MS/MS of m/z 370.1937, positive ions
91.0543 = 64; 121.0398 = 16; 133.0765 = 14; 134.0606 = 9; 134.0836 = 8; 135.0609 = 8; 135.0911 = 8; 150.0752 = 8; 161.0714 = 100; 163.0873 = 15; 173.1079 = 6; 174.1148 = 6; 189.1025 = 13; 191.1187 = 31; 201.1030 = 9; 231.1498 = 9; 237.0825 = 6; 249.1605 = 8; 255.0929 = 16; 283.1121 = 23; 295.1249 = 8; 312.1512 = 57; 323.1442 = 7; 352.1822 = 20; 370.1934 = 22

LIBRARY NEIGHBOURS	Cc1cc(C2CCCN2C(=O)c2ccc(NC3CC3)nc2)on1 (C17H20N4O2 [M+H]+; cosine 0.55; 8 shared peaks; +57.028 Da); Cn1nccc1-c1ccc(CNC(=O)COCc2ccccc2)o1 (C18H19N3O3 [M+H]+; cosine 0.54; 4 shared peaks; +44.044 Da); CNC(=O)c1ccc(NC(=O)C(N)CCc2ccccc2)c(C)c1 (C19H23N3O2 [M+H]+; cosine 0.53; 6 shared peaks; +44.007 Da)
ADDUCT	[M+H]+
FORMULA	C21H24FN3O2
FRAGMENTS	352.1822 C21H23FN3O+; 312.1512 C18H19FN3O+; 255.0929 C15H12FN2O+; 161.0714 C9H9N2O+; 121.0398 C6H5N2O+
SMILES	CC1CN(c2ccc(C(=O)NC3(c4cccc(F)c4)CC3)cn2)CC(C)O1
NAME	6-(2,6-dimethylmorpholin-4-yl)-N-[1-(3-fluorophenyl)cyclopropyl]pyridine-3-carboxamide
INSTRUMENT	Bruker timsTOF Pro 2
COLLISION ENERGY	40 eV
CCS	201.3
